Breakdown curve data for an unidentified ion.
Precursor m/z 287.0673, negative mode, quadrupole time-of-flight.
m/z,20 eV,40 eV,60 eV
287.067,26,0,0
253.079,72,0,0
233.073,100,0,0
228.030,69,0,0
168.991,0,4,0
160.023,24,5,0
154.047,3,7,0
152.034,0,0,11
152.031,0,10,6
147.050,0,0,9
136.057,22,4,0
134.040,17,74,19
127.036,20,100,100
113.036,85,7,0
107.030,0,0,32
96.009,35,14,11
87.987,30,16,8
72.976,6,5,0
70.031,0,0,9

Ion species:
[M-H]-
Identify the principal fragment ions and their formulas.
228.030 C10H8F2NOS-; 136.057 C8H7FN-; 134.040 C8H5FN-; 127.036 C7H5F2-; 107.030 C7H4F-; 87.987 C2H2NOS-
Identify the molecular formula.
C12H14F2N2O2S
Structure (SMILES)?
NC(=O)CSCC(=O)NCCc1cccc(F)c1F
